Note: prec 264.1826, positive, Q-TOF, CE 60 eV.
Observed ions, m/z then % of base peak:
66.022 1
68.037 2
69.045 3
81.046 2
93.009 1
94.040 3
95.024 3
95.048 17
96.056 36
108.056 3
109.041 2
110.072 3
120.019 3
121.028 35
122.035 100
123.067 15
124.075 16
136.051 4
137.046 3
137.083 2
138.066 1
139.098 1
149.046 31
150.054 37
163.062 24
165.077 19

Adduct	[M+H]+
Neutral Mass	263.1746
Fragments	150.054 C6H6N4O+, 149.046 C6H5N4O+, 122.035 C5H4N3O+, 121.028 C5H3N3O+, 96.056 C4H6N3+
Formula	C13H21N5O
Rdbe	6
Groups	aniline nitrogen; urea; pyrimidine
Smiles	CC(NC(=O)Nc1cnc(N(C)C)nc1)C1CCC1
